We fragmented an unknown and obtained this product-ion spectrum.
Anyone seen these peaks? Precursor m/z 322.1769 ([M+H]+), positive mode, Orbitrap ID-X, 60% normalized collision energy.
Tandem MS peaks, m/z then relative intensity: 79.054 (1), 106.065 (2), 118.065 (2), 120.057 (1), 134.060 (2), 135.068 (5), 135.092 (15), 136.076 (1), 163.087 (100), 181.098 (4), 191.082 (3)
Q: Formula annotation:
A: C16H23N3O4
Q: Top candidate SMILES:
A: O=C(O)C(NC(=O)Cn1nc2c(cc1=O)CCCC2)C(C)CC
